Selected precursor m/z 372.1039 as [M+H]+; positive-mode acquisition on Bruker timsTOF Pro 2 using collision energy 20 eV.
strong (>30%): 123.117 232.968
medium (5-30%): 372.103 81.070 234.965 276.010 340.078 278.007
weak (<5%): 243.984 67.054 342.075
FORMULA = C17H22ClNO4S
SMILES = COC(=O)c1ccc(Cl)cc1S(=O)(=O)N1C(C)CC2CCCCC21
